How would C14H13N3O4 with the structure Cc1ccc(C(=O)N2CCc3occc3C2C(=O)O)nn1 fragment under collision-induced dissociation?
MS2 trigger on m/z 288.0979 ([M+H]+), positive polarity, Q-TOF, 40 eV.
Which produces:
{"mz": [77.0392, 79.0548, 95.0499, 105.0343, 121.0404, 123.0452, 150.0672, 151.0400],
 "intensity": [42, 26, 30, 59, 100, 45, 50, 26]}
